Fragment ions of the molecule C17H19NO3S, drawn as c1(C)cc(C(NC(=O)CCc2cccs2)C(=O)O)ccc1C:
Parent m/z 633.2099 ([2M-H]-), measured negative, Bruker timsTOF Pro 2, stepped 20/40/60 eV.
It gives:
111.027:10;
153.025:16;
188.109:4;
200.108:17;
272.112:100;
316.101:42
CCS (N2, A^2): 251.9
